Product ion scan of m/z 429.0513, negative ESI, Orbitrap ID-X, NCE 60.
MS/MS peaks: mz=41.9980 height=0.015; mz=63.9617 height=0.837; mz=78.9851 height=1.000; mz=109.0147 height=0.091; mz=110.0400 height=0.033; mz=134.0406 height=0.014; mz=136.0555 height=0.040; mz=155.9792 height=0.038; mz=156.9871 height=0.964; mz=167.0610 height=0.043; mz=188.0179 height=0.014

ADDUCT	[M-H]-
CANDIDATE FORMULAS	C18H20ClFN2O3S2 (-0.5 ppm), C32H8F2 (-1.9 ppm), C11H17ClFN6O7P (+3.9 ppm), C13H21Cl2F4N2O3P (-4.0 ppm); 171 CHNOPSFCl formulas within 5 ppm
FORMULA	C18H20ClFN2O3S2
SMILES	CS(=O)(=O)N(CC(=O)NCCSCc1cccc(Cl)c1)c1ccc(F)cc1
NAME	N-{2-[(3-chlorobenzyl)sulfanyl]ethyl}-2-[4-fluoro(methylsulfonyl)anilino]acetamide
